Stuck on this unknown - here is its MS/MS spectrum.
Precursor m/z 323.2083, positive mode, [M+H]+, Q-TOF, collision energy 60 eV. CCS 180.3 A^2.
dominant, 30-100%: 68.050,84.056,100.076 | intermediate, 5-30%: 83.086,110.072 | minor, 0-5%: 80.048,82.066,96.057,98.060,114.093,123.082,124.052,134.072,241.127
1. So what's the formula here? C16H26N4O3
2. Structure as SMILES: COC1CC(c2nncn2C)N(C(=O)COC2CCCCC2)C1
